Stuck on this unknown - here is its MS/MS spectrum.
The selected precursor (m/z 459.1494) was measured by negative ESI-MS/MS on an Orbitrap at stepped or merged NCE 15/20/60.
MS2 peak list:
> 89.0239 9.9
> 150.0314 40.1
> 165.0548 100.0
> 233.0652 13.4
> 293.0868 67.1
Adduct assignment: [M-H]-. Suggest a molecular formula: C20H28O12. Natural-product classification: Polyketides; Phloroglucinols; Acyl phloroglucinols. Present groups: ketone, alcohol, methoxy, glycoside, benzene ring. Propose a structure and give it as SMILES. COc1ccc(C(C)=O)c(OC2OC(COC3OCC(O)(CO)C3O)C(O)C(O)C2O)c1. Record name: Apiopaeonoside. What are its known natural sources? Paeonia suffruticosa.
